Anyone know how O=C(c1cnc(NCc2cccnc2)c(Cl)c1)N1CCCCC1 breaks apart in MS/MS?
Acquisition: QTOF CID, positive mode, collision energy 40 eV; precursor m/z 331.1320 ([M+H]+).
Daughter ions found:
ABUNDANT at m/z 92.050 [C6H6N+] 246.044 [C12H9ClN3O+].
LESS ABUNDANT at m/z 107.061 [C6H7N2+].
LOW ABUNDANCE at m/z 182.072 [C11H8N3+] 210.066 [C12H8N3O+].
